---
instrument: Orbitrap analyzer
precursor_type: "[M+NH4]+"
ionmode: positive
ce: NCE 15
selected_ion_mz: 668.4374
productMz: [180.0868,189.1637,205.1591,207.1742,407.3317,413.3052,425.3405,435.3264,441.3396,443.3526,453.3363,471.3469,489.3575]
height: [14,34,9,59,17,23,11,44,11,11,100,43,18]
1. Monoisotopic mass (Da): 650.4030
2. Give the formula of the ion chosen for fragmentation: C36H62NO10+
3. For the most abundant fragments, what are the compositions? 471.3469 C30H47O4+; 453.3363 C30H45O3+; 435.3264 C30H43O2+; 207.1742 C14H23O+; 189.1637 C14H21+
4. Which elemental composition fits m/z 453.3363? C30H45O3+
5. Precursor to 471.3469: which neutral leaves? C6H15NO6
6. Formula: C36H58O10
7. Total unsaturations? 8
8. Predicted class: Lipids and lipid-like molecules > Prenol lipids > Terpene glycosides
9. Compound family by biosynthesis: Terpenoids > Triterpenoids > Ursane and Taraxastane triterpenoids
10. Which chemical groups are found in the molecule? ester, alcohol, glycoside
11. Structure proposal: CC1CCC2(C(=O)OC3OC(CO)C(O)C(O)C3O)CCC3(C)C(=CCC4C5(C)CCC(O)C(C)(CO)C5CCC43C)C2C1(C)O
12. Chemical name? Pedunculoside
13. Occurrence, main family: Aquifoliaceae
